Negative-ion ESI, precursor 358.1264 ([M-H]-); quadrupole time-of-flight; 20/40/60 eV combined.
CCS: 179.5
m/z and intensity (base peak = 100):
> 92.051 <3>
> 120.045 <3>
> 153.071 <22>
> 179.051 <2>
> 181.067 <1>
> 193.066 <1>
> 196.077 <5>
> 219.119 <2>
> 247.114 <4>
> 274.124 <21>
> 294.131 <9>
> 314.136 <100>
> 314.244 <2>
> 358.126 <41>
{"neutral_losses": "CO2 (carbon dioxide) to 314.136", "formula": "C20H19F2NO3", "groups": "carboxylic acid; amide; benzene ring", "smiles": "CC1(C)C(CNC(=O)c2ccccc2-c2ccccc2C(=O)O)C1(F)F", "name": "2'-{[(2,2-difluoro-3,3-dimethylcyclopropyl)methyl]carbamoyl}-[1,1'-biphenyl]-2-carboxylic acid"}
